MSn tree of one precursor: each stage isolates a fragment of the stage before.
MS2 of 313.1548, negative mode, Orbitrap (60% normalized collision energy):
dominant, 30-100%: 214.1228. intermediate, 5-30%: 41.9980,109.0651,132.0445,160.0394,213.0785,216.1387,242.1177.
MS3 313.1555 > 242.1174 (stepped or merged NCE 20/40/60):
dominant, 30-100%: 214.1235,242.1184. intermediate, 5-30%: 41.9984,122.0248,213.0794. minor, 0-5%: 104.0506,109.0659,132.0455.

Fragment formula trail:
C18H21N2O3- -(C3H5NO)-> C15H16NO2-
Adduct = [M-H]-
Formula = C18H22N2O3
Name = 2-{[benzyl(2-cyanoethyl)amino]carbonyl}cyclohexanecarboxylic acid
Smiles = N#CCCN(Cc1ccccc1)C(=O)C1CCCCC1C(=O)O
